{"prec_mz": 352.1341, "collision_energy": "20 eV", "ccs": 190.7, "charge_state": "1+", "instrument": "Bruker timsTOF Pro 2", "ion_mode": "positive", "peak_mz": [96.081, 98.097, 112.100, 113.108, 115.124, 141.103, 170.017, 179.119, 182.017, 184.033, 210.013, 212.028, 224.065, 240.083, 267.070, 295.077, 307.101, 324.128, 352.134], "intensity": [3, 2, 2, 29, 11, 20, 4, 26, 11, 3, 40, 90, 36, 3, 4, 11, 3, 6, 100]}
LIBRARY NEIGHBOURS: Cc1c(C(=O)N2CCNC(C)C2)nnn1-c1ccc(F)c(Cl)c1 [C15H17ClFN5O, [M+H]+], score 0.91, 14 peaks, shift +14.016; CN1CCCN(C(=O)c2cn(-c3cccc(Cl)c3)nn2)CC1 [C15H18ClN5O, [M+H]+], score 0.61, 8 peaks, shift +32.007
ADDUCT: [M+H]+
FORMULA: C16H19ClFN5O
PRECURSOR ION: C16H20ClFN5O+
FRAGMENTS: 295.077 C13H13ClFN4O+, 141.103 C7H13N2O+, 115.124 C6H15N2+, 113.108 C6H13N2+, 96.081 C6H10N+
GROUPS: amide; secondary amine; benzene ring; piperazine; aryl fluoride; aryl chloride
NAME: 1-[1-(3-chloro-4-fluorophenyl)-5-methyl-1H-1,2,3-triazole-4-carbonyl]-3,5-dimethylpiperazine
SMILES: Cc1c(C(=O)N2CC(C)NC(C)C2)nnn1-c1ccc(F)c(Cl)c1
